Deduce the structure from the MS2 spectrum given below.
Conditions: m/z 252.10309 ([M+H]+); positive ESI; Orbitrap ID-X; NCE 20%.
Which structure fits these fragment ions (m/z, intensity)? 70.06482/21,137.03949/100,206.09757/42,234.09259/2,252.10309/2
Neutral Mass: 251.0958
Precursor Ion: C13H15FNO3+
Fragments: 206.09757 C12H13FNO+, 137.03949 C8H6FO+, 70.06482 C4H8N+
Neutral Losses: CH2O2 (formic acid (or H2O + CO)) to 206.09757
Formula: C13H14FNO3
Rdbe: 7
Groups: carboxylic acid, amide, benzene ring, aryl fluoride
Smiles: Cc1cc(F)cc(C(=O)NC2(C(=O)O)CCC2)c1
